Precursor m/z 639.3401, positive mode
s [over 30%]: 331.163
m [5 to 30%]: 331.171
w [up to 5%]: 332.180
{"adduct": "[2M+Na]+", "neutral_mass": "308.1749", "formula": "C17H20N6", "instrument": "Bruker timsTOF Pro 2", "collision_energy": "20 eV", "ccs": "259.2"}
